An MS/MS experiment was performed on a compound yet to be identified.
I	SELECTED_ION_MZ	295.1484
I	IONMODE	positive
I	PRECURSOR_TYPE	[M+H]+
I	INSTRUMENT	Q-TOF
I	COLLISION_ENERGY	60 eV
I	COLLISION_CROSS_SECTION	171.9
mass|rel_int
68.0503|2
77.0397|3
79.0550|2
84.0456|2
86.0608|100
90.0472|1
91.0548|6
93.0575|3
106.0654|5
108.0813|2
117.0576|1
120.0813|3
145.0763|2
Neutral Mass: 294.1402
Fragments: 106.0654 C7H8N+; 91.0548 C7H7+; 86.0608 C4H8NO+
Formula: C15H22N2O2S
Groups: amide; secondary amine; thioether; benzene ring; morpholine
Smiles: CC(C)SCc1cccc(NC(=O)C2COCCN2)c1
